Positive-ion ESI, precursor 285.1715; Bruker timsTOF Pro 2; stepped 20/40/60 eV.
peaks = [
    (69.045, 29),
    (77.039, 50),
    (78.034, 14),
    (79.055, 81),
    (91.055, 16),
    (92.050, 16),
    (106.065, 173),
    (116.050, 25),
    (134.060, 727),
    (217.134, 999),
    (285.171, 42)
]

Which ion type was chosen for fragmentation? [M+H]+
Elemental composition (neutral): C16H20N4O
What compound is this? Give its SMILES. NC(=O)c1cccc(CN2CCCCC2c2ncc[nH]2)c1
